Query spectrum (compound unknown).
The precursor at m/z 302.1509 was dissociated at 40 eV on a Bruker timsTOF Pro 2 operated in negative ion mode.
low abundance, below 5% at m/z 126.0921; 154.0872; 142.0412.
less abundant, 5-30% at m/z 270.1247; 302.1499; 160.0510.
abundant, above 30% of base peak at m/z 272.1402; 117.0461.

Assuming [M-H]-, what neutral mass results? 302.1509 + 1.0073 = 303.1582 Da.
21 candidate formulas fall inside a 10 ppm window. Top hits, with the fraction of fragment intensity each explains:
C16H21N3O3 -0.4 ppm, 100%
C9H21N9OS -2.6 ppm, 96%
C10H22N7O2P +3.0 ppm, 96%
C16H21N3O3 (-0.4 ppm, RDBE 8) gives the best fit to the product ions.
Given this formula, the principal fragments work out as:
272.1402 C15H18N3O2-, loss of formaldehyde (CH2O)
270.1247 C15H16N3O2-, loss of CH4O
160.0510 C8H6N3O-, loss of C8H14O2
126.0921 C7H12NO-, loss of C9H8N2O2
117.0461 C7H5N2-, loss of C9H15NO3
Annotation: O=C(NC1CCC(CO)CC1)c1cccc2[nH]c(CO)nc12, C16H21N3O3
